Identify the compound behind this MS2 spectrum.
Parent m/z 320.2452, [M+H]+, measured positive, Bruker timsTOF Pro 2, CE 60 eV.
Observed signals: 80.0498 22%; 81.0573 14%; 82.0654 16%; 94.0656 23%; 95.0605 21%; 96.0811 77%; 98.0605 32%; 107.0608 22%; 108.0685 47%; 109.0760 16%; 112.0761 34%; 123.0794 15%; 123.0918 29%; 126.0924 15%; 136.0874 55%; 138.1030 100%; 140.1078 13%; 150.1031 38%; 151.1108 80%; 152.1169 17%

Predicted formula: C17H29N5O
Elucidated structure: Cc1cc(CN2CCC(C(=O)NC(C)C)CC2)nc(N(C)C)n1
Common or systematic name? 1-{[2-(dimethylamino)-6-methylpyrimidin-4-yl]methyl}-N-(propan-2-yl)piperidine-4-carboxamide
